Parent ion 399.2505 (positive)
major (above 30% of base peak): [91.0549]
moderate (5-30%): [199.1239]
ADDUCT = [M+H]+
NEUTRAL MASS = 398.2430
CANDIDATE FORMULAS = C21H30N6O2 (+0.5 ppm), C18H39FN2O2S2 (-1.2 ppm), C19H40Cl2N2O2 (-8.7 ppm); 54 CHNOPSFCl formulas within 10 ppm
FORMULA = C21H30N6O2
SMILES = CNC(=O)NC1CCN(CC(=O)NCc2c(C)nn(Cc3ccccc3)c2C)C1
NAME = N-[(1-benzyl-3,5-dimethyl-1H-pyrazol-4-yl)methyl]-2-{3-[(methylcarbamoyl)amino]pyrrolidin-1-yl}acetamide
INSTRUMENT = Bruker timsTOF Pro 2
COLLISION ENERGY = 60 eV
CCS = 266.3
